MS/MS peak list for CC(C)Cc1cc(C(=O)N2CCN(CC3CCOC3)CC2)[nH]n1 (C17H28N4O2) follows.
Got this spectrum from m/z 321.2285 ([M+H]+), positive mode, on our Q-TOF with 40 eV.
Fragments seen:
S (>30%)	151.088
M (5-30%)	194.129,220.145,278.187,150.103,171.150
W (<5%)	206.130,128.108,99.092,108.033
